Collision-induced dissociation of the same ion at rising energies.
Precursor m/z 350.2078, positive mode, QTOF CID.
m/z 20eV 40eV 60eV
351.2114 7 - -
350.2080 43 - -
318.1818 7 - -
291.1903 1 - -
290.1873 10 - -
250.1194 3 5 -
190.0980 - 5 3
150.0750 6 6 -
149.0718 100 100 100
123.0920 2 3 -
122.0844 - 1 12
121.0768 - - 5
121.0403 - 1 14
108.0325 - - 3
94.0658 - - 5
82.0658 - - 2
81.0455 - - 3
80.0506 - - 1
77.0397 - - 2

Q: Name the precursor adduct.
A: [M+H]+
Q: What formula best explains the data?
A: C18H27N3O4
Q: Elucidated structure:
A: CCOC1CC(NC(=O)c2cnn3c2CCCC3)(C(=O)OC)C1(C)C
Q: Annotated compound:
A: methyl 3-ethoxy-2,2-dimethyl-1-{4H,5H,6H,7H-pyrazolo[1,5-a]pyridine-3-amido}cyclobutane-1-carboxylate
